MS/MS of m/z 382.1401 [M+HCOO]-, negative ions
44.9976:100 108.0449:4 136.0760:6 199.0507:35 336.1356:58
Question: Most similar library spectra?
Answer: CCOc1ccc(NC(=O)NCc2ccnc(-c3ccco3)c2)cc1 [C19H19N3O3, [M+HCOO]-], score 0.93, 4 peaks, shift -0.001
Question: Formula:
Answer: C19H19N3O3
Question: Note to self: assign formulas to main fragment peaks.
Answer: 336.1356 C19H18N3O3-, 199.0507 C11H7N2O2-, 136.0760 C8H10NO-, 108.0449 C6H6NO-
Question: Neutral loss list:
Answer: CH2O2 (formic acid from the adduct) to 336.1356
Question: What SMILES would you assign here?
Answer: CCOc1ccccc1NC(=O)NCc1ccc(-c2ccco2)nc1
Question: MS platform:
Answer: Orbitrap ID-X
Question: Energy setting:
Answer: NCE 15
